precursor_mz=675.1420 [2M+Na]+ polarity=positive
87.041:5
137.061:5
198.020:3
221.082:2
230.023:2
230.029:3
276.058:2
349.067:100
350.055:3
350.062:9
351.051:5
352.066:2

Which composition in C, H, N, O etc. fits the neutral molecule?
C14H18N2O3S2
What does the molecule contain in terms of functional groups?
amide; sulfonamide; benzene ring; thiophene
2D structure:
CCC(NS(=O)(=O)c1cc2ccccc2s1)C(=O)N(C)C
Instrument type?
Bruker timsTOF Pro 2
Collision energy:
60 eV
CCS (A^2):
246.3
